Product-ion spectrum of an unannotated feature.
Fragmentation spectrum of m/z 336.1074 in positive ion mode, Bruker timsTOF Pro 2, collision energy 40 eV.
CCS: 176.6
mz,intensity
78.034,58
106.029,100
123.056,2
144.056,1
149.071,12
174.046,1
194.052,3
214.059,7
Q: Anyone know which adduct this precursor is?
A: [M+H]+
Q: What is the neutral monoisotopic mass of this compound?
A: 335.0994
Q: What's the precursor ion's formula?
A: C15H13F3N5O+
Q: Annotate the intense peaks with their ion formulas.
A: 214.059 C9H7F3N3+; 149.071 C8H9N2O+; 106.029 C6H4NO+; 78.034 C5H4N+
Q: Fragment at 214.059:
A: C9H7F3N3+
Q: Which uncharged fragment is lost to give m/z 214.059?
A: C6H6N2O
Q: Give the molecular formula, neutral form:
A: C15H12F3N5O
Q: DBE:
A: 11
Q: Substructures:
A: amide; nitrile; pyridine; trifluoromethyl
Q: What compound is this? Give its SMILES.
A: N#Cc1ccc(C(F)(F)F)nc1NCCNC(=O)c1cccnc1
